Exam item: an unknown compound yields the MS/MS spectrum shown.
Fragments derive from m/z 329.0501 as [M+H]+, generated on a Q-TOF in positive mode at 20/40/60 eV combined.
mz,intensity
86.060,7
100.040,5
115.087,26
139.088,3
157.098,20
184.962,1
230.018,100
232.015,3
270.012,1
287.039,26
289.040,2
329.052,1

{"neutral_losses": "C2H2O (ketene) to 287.039", "formula": "C13H17BrN2O3", "smiles": "CC(=O)NCC(=O)NCC(C)Oc1ccccc1Br"}
